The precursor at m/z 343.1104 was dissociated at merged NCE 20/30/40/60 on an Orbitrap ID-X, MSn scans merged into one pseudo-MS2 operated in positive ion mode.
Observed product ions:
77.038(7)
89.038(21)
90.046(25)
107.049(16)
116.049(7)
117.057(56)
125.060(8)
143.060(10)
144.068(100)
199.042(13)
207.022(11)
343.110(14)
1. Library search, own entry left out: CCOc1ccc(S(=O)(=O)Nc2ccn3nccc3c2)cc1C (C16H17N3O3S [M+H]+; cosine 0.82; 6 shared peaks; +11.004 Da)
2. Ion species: [M+H]+
3. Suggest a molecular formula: C18H18N2O3S
4. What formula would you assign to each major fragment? 207.022 C9H7N2O2S+, 199.042 C9H11O3S+, 144.068 C9H8N2+, 143.060 C9H7N2+, 107.049 C7H7O+, 90.046 C7H6+, 89.038 C7H5+, 77.038 C6H5+
5. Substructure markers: 77.038 = phenyl
6. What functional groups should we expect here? aniline nitrogen; sulfonamide; benzene ring; pyridine
7. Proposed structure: CCOc1cc(C)ccc1S(=O)(=O)Nc1cccc2cccnc12
